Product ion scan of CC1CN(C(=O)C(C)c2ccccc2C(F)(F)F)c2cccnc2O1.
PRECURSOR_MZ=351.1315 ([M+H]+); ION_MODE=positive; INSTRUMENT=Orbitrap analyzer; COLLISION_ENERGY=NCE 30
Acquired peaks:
         mz  norm. int.
    110.048           5
    151.087         100
    153.051           6
    173.058          25
    351.132           3
